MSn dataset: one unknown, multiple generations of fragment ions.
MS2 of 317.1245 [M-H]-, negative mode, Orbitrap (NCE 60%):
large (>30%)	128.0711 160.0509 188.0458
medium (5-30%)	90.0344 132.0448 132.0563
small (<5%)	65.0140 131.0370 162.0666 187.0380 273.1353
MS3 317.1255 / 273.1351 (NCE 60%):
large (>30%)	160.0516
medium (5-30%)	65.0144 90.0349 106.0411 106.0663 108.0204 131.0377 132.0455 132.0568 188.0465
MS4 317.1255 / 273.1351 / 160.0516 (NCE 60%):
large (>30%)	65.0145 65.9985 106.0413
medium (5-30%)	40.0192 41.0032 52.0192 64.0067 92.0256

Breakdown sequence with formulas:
C15H17N4O4-, minus CO2 gives C14H17N4O2-, minus C6H11NO gives C8H6N3O-
Formula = C15H18N4O4
Smiles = Cc1nc2cc[nH]n2c(=O)c1CC(=O)N1CCCC(C(=O)O)C1
